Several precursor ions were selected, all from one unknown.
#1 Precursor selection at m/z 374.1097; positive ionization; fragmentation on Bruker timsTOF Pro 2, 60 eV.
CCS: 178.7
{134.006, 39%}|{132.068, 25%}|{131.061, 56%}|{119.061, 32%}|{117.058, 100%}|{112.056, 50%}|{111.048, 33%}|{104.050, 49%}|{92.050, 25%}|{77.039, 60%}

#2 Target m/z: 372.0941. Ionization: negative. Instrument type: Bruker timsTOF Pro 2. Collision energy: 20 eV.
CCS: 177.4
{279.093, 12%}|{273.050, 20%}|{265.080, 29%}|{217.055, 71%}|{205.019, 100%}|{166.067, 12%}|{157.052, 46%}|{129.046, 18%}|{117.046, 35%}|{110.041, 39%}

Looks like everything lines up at 373.1024 from 374.1097 as [M+H]+, 373.1014 from 372.0941 as [M-H]- neutral.
Determine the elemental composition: C17H16FN5O2S
Main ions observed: from the [M-H]- precursor, 217.055 C10H9N4S-; 205.019 C8H5N4OS-; 166.067 C9H9FNO-; 157.052 C8H5N4-; 110.041 C6H5FN-
What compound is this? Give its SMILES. c1(NC(=O)C(C)S(=O)Cc2nnnn2-c2ccccc2)ccccc1F
